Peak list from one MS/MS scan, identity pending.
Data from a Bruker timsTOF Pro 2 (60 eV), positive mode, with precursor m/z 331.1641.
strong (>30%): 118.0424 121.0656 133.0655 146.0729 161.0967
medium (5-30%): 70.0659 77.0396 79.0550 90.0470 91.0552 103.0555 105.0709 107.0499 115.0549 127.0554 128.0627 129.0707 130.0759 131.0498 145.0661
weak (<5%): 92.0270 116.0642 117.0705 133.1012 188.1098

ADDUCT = [M+H]+
FRAGMENTS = 146.0729 C10H10O+; 130.0759 C10H10+; 70.0659 C4H8N+
FORMULA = C16H21F3N2O2
SMILES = COc1cccc(C2CCN(CC(=O)NCC(F)(F)F)CC2)c1
